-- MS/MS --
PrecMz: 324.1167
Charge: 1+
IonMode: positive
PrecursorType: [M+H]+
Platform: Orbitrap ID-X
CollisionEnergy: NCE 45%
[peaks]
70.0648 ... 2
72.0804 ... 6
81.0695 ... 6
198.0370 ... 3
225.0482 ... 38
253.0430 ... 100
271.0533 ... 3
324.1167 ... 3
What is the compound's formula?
C13H12F3N7
Molecular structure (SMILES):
FC(F)(F)c1nnc2ccc(N3CC(Cn4ccnc4)C3)nn12
